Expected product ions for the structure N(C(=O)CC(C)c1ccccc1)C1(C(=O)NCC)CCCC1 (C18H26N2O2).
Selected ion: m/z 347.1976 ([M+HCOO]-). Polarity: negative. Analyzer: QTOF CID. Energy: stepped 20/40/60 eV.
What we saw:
**major (>30%)** 155.120 [C8H15N2O-], 301.194 [C18H25N2O2-]
**moderate (5-30%)** 301.200
CCS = 184.3
